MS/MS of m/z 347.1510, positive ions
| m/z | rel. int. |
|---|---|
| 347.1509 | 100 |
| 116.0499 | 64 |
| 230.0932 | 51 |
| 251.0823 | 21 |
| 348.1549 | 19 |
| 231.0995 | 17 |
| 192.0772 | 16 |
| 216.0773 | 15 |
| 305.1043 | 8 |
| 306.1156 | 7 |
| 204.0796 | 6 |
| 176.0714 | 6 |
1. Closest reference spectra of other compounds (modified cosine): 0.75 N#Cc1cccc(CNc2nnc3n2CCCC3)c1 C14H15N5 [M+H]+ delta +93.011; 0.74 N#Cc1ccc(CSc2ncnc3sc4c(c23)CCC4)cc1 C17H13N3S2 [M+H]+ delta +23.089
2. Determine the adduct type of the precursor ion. [M+H]+
3. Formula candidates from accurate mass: C20H18N4O2 (+2.2 ppm), C10H16F2N10O2 (+3.3 ppm), C14H20F2N4O4 (-4.4 ppm), C14H23ClN4O4 (+8.5 ppm), C11H25F2N4O2PS (+9.6 ppm); 73 CHNOPSFCl formulas within 10 ppm
4. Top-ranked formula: C20H18N4O2
5. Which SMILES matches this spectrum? n1oc2nc(C)cc(C(=O)N(CC=C)Cc3ccc(C#N)cc3)c2c1C
6. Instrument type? Bruker timsTOF Pro 2
7. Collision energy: 20 eV
8. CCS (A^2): 184.8
